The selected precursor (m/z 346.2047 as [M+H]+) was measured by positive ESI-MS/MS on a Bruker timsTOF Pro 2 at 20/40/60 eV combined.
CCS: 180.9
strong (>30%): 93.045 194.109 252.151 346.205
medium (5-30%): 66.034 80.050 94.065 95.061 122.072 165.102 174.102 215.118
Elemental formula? C18H24FN5O. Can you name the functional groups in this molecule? amide, tertiary amine, nitrile, pyrrolidine, pyrimidine. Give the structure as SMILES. CN(CC1CC(F)CN1Cc1cncnc1)C(=O)C1(C#N)CCCC1.
